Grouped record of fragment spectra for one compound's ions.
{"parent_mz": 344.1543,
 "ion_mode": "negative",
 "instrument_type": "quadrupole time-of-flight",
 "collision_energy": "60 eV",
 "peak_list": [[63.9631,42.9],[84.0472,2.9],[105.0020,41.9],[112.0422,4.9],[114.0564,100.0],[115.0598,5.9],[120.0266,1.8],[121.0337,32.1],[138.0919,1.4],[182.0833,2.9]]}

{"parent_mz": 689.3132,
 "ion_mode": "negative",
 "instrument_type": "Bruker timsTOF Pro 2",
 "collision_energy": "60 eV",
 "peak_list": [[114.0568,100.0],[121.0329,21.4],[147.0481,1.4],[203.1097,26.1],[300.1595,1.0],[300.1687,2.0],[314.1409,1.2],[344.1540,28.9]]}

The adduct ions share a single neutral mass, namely 345.1616 from 344.1543 as [M-H]-; 345.1602 from 689.3132 as [2M-H]-.
Q: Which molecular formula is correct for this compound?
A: C16H27NO5S
Q: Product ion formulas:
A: from the [M-H]- precursor, 121.0337 C4H9O2S-, 114.0564 C5H8NO2-, 105.0020 C3H5O2S-, 63.9631 O2S-
Q: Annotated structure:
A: CC(C)C(C(=O)N1CCC(C(=O)O)C1)S(=O)(=O)C1CCCCC1
